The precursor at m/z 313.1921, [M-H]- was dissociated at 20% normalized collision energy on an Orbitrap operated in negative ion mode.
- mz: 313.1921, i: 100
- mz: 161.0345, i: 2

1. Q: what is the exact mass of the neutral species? 314.1994
2. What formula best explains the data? C19H26N2O2
3. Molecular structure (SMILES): N(C(=O)CCC1CCCC1)c1ccc(CC(=O)NC2CC2)cc1
